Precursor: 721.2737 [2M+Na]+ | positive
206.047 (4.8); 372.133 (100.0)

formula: C15H20ClN7O
name: 5-chloro-N-[1-methyl-3-(propan-2-yl)-1H-1,2,4-triazol-5-yl]-2-(pyrrolidin-1-yl)pyrimidine-4-carboxamide
smiles: CC(C)c1nc(NC(=O)c2nc(N3CCCC3)ncc2Cl)n(C)n1
instrument: Bruker timsTOF Pro 2
collision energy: 60 eV
ccs: 273.3
